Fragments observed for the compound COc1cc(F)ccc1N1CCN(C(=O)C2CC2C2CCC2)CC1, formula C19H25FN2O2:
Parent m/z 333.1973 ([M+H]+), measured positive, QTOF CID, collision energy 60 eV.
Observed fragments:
# Medium, 5 to 30%
77.0394 79.0549 95.0861 [C7H11+] 109.0454 [C7H6F+] 112.0566 [C6H7FN+] 135.0491 [C8H6FN+] 136.0570 [C8H7FN+] 151.0444 [C8H6FNO+] 153.0596 [C8H8FNO+] 154.0673 [C8H9FNO+]
# Tall, over 30%
138.0361 [C7H5FNO+] 168.0830 [C9H11FNO+]
